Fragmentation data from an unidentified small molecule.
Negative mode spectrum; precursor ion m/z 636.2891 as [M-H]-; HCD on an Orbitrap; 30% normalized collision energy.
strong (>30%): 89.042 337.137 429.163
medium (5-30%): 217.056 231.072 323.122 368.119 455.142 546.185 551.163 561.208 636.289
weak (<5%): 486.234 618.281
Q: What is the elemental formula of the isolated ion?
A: C38H42N3O4S-
Q: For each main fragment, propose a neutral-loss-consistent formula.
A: 546.185 C33H28N3O3S-; 429.163 C26H25N2O2S-; 337.137 C20H21N2OS-; 323.122 C19H19N2OS-; 89.042 C4H9S-
Q: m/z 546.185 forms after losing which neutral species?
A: C5H14O
Q: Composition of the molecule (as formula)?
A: C38H43N3O4S
Q: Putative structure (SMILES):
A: CCOc1ccc(-c2ccc(Cn3c(CC(C)(C)C(=O)O)c(SC(C)(C)C)c4cc(OCc5ccc(C)cn5)ccc43)cc2)cn1
Q: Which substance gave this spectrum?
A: Fiboflapon
